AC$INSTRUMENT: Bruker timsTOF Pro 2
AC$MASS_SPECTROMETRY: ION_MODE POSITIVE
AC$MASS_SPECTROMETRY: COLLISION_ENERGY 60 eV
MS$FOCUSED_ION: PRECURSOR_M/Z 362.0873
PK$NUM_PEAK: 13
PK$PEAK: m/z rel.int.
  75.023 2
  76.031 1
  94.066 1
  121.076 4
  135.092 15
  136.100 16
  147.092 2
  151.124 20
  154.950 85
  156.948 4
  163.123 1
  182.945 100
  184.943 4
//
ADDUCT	[M+H]+
FORMULA	C17H20BrN3O
GROUPS	amide; benzene ring; imidazole; aryl bromide
SMILES	CC(C)c1nc2c(n1C)CCN(C(=O)c1ccc(Br)cc1)C2
